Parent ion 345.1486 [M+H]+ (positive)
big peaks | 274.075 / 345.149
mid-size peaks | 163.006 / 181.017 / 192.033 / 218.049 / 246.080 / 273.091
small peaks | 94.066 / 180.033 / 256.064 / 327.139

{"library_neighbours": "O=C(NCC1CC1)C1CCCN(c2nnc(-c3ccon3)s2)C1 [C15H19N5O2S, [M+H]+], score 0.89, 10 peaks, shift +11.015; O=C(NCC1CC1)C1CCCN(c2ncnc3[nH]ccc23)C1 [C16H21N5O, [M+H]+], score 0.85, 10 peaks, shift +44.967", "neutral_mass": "344.1404", "formula": "C18H21ClN4O", "groups": "amide; pyridine; piperidine; aryl chloride", "smiles": "C(=O)(NCC1CC1)C1CCCN(c2ccc3cc(Cl)cnc3n2)C1", "instrument": "Bruker timsTOF Pro 2", "collision_energy": "20/40/60 eV combined", "ccs": "183.7"}
